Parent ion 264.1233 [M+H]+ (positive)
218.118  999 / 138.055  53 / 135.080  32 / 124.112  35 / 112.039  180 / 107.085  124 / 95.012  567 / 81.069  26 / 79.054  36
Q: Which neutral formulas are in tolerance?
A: C14H17NO4 (+1.0 ppm), C7H17N7O2S (-1.6 ppm), C7H14F5N5 (-3.5 ppm), C15H13N5 (-4.1 ppm); 8 CHNOPSFCl formulas within 5 ppm
Q: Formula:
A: C14H17NO4
Q: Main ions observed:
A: 218.118 C13H16NO2+, 138.055 C7H8NO2+, 135.080 C9H11O+, 124.112 C8H14N+, 112.039 C5H6NO2+, 107.085 C8H11+, 95.012 C5H3O2+, 79.054 C6H7+
Q: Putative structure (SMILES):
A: c1ccc(C(=O)N2C(C(=O)O)CC3CCCCC32)o1
Q: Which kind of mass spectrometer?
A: Orbitrap ID-X
Q: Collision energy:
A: NCE 30
